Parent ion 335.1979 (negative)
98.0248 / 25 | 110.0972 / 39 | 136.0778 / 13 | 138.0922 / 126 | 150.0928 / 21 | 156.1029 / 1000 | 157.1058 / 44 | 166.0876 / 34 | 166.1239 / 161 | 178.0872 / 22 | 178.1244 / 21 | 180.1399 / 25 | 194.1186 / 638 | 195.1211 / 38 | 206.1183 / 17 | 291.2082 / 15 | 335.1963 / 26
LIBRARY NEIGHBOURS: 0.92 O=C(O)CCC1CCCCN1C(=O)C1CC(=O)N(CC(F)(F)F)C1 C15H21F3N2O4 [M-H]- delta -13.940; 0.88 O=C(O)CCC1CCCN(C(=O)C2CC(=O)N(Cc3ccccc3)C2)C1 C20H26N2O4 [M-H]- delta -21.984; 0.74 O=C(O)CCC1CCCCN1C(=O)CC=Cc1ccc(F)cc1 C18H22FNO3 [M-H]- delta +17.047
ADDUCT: [M-H]-
FORMULA: C18H28N2O4
FRAGMENTS: 194.1186 C11H16NO2-, 166.1239 C10H16NO-, 156.1029 C8H14NO2-, 138.0922 C8H12NO-, 110.0972 C7H12N-
RDBE: 6
SMILES: O=C(O)CCC1CCCCN1C(=O)C1CC(=O)N(C2CCCC2)C1
INSTRUMENT: Bruker timsTOF Pro 2
COLLISION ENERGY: 40 eV
CCS: 194.2
